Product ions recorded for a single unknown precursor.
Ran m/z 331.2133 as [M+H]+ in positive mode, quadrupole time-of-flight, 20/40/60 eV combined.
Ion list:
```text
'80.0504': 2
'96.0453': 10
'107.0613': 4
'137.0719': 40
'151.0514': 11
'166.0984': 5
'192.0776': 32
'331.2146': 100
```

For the [M+H]+ case the neutral comes to 331.2133 - 1.0073 = 330.2060 Da.
20 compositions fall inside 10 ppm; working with C18H26N4O2 (+1.4 ppm; RDBE 8).
Here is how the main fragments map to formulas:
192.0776 C9H10N3O2+, loss of C9H17N
166.0984 C8H12N3O+, loss of C10H15NO
137.0719 C7H9N2O+, loss of C11H18N2O
107.0613 C6H7N2+, loss of C12H20N2O2
96.0453 C5H6NO+, loss of C13H21N3O
The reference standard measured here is N-(2-cyclohexylcyclopropyl)-4-methoxy-5H,6H,7H,8H-pyrido[4,3-d]pyrimidine-6-carboxamide, C18H26N4O2, COc1ncnc2c1CN(C(=O)NC1CC1C1CCCCC1)CC2.
